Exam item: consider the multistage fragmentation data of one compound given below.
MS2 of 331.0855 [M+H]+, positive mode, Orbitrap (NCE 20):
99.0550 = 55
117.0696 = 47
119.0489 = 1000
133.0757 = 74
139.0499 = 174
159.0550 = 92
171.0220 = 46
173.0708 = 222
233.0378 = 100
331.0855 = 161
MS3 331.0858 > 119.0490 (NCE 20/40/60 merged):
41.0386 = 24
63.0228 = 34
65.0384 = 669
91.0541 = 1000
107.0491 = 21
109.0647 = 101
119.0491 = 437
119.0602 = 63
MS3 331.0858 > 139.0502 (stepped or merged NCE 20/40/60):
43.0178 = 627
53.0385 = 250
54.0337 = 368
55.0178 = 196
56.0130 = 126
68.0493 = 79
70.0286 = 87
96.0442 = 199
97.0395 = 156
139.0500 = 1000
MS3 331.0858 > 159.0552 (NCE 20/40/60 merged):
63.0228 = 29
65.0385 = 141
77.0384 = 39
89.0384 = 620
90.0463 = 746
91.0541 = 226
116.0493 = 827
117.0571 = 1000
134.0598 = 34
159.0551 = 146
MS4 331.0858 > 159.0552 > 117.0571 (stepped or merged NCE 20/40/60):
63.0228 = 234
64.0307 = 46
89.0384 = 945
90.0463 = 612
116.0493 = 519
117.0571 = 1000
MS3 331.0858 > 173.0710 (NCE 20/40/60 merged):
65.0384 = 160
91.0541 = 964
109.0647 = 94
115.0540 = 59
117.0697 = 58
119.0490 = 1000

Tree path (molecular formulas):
C15H15N4O3S+ -(C9H8N2OS)-> C6H7N2O2+
C15H15N4O3S+ -(C6H8N2O2S)-> C9H7N2O+ -(CNO)-> C8H7N+
Give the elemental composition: C15H14N4O3S. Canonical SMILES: Cc1cc(NC(=O)CSc2nnc(-c3ccccc3C)o2)no1.
